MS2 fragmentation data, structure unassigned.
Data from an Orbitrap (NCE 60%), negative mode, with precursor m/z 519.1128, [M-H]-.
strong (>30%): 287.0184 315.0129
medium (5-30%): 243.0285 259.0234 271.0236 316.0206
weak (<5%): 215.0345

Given [M-H]-, one obtains M = 519.1128 + 1.0073 = 520.1201 Da.
Candidates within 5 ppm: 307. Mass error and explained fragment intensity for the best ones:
C23H27F3O6S2 -0.1 ppm, 100%
C21H24N6O6S2 +0.4 ppm, 100%
C24H24O13 -3.1 ppm, 98%
Tie-break: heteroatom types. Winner C24H24O13 (-3.1 ppm, RDBE 13); runner-up C23H27F3O6S2 needs more element kinds.
Sub-formulas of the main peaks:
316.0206 C15H8O8-, loss of C9H15O5
315.0129 C15H7O8-, loss of C9H16O5
287.0184 C14H7O7-, loss of C10H16O6
271.0236 C14H7O6-, loss of C10H16O7
259.0234 C13H7O6-, loss of C11H16O7
243.0285 C13H7O5-, loss of C11H16O8
215.0345 C12H7O4-, loss of C12H16O9
Putative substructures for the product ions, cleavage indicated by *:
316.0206 *Oc1c(O)cc(-c2oc3cc(O)cc(O)c3c(=O)c2O*)cc1O
315.0129 *Oc1c(O)cc(-c2oc3cc(O)cc(O)c3c(=O)c2O*)cc1O
Our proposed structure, COc1c(O)cc(-c2oc3cc(O)cc(O)c3c(=O)c2OC2OC(C)C(OC(C)=O)C(O)C2O)cc1O, matches the formula C24H24O13.
Pathway/superclass/class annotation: Shikimates and Phenylpropanoids; Flavonoids
